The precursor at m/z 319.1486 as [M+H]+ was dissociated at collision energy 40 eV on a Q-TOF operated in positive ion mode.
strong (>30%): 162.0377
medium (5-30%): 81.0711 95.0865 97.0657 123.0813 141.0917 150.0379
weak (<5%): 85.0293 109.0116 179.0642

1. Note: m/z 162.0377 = C9H8NS+
2. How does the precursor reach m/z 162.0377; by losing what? C8H15NO2
3. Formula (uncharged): C17H22N2O2S
4. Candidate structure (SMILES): O=C(CCC1CCCCO1)NCCc1nc2ccccc2s1
5. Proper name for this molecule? N-[2-(1,3-benzothiazol-2-yl)ethyl]-3-(oxan-2-yl)propanamide
